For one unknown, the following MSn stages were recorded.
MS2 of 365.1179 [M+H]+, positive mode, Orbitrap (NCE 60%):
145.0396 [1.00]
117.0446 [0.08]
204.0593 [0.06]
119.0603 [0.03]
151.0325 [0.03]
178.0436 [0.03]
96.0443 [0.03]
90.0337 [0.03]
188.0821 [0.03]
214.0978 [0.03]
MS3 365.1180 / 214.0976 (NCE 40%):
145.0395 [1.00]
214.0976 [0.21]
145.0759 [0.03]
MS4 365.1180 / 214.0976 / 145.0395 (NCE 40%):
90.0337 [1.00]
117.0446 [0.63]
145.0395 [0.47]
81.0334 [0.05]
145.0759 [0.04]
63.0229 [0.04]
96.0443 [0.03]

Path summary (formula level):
C18H17N6OS+, minus C6H5N3S gives C12H12N3O+, minus C4H7N gives C8H5N2O+
{"formula": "C18H16N6OS", "smiles": "O=C(c1cnc2ccccn12)N1CCN(c2ncnc3ccsc23)CC1"}
